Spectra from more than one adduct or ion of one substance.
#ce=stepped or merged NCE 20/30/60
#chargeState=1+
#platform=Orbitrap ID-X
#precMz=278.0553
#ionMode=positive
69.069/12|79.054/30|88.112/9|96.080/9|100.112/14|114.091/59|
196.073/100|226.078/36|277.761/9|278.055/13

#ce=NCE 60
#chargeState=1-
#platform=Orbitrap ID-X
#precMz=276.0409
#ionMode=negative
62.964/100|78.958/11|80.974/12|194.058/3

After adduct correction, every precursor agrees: 277.0480 from 278.0553 as [M+H]+; 277.0482 from 276.0409 as [M-H]-.
What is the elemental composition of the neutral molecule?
C6H17NO7P2
Dominant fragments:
from the [M+H]+ precursor, 196.073 C6H15NO4P+, 114.091 C6H12NO+, 100.112 C6H14N+, 88.112 C5H14N+, 69.069 C5H9+
Annotated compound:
Neridronic acid
Elucidated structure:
NCCCCCC(O)(P(=O)(O)O)P(=O)(O)O
